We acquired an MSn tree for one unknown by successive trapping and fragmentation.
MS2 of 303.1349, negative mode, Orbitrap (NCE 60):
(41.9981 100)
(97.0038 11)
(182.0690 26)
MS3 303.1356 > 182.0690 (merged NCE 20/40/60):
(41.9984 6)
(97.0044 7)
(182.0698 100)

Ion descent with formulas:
C16H19N2O4- -(C8H9O)-> C8H10N2O3-
Question: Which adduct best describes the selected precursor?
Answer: [M-H]-
Question: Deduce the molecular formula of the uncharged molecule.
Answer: C16H20N2O4
Question: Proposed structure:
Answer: c1ccc(OC)cc1CC1NC(=O)N(C2CCOC2C)C1=O
